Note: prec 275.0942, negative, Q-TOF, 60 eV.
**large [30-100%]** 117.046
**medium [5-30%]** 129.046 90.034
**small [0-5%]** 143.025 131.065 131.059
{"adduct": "[M-H]-", "neutral_mass": "276.1011", "precursor_ion": "C16H11N4O-", "fragments": "129.046 C8H5N2-, 117.046 C7H5N2-, 90.034 C6H4N-", "formula": "C16H12N4O", "rdbe": "13", "groups": "amide; nitrile; benzene ring; pyridine", "smiles": "N#Cc1cccc(NC(=O)Cc2c[nH]c3ncccc23)c1"}
